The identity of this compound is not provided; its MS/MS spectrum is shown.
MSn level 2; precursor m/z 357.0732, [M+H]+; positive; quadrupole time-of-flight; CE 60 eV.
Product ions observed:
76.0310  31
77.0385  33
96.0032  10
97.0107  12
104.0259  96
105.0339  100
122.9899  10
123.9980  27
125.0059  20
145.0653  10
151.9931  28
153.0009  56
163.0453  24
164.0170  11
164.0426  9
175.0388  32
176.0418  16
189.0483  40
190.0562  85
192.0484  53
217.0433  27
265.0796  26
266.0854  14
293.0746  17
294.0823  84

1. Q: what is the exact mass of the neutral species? 356.0653
2. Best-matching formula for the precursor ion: C18H17N2O2S2+
3. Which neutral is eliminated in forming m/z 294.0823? CH3OS
4. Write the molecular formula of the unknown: C18H16N2O2S2
5. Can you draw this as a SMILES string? CS(=O)c1ccc(C(=O)Nc2ccc3nc(C4CC4)sc3c2)cc1
